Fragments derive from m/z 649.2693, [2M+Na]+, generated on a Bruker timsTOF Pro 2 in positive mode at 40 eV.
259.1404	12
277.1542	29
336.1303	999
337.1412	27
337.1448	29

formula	C15H18F3N3O
rdbe	7
